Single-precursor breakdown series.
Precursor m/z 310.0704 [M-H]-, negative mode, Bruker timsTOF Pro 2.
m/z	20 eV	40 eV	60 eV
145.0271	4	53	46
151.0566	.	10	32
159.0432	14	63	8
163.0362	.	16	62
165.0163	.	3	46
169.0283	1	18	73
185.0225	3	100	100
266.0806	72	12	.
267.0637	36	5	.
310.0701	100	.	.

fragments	266.0806 C14H11F3NO-, 169.0283 C9H4F3-, 163.0362 C10H5F2-, 145.0271 C7H4F3-
formula	C15H12F3NO3
smiles	O=C(O)C1CC1C(=O)NCC#Cc1ccc(C(F)(F)F)cc1
